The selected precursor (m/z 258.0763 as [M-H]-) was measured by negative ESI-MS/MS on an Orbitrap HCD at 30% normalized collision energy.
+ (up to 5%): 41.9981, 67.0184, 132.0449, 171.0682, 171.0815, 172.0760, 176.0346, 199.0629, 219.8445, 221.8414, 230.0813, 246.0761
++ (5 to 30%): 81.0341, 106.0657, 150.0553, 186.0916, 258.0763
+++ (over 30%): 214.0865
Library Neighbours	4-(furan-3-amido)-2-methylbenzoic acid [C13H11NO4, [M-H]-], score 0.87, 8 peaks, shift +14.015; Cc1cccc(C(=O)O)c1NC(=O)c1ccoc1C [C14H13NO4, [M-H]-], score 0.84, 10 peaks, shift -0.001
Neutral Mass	259.0845
Formula	C14H13NO4
Rdbe	9
Smiles	C(=O)(O)c1ccc(NC(=O)c2ccoc2C)cc1C
